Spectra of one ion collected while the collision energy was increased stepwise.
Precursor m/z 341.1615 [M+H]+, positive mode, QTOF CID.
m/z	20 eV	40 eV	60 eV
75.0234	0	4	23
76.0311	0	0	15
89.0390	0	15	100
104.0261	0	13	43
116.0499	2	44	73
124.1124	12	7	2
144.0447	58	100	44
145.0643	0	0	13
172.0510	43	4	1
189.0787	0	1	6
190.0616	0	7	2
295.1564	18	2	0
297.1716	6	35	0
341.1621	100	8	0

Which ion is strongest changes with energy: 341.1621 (C18H21N4O3+) at the low end, 89.0390 (C7H5+) at the high end.
1. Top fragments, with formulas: 297.1716 C17H21N4O+, 295.1564 C17H19N4O+, 172.0510 C9H6N3O+, 144.0447 C9H6NO+, 124.1124 C8H14N+, 89.0390 C7H5+, 76.0311 C6H4+, 75.0234 C6H3+
2. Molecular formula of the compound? C18H20N4O3
3. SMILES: O=C(O)C1CC2CCCCC2N1C(=O)c1ccc(-n2ccnn2)cc1
